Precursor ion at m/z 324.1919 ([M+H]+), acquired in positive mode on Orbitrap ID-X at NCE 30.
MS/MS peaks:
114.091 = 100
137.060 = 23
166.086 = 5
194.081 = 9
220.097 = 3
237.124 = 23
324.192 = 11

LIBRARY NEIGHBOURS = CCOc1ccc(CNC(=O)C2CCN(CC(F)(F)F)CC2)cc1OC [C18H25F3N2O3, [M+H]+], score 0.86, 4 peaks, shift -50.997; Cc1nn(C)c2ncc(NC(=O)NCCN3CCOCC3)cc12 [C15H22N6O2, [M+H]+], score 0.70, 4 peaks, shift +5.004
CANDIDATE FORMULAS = C16H25N3O4 (+0.4 ppm), C14H27F2N3OS (+1.0 ppm), C16H31ClFNS (-1.1 ppm); 12 CHNOPSFCl formulas within 5 ppm
FORMULA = C16H25N3O4
PRECURSOR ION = C16H26N3O4+
FRAGMENTS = 237.124 C12H17N2O3+; 137.060 C8H9O2+; 114.091 C6H12NO+
SMILES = c1cc(CNCCN2CCOCC2)c(OCC(N)=O)c(OC)c1
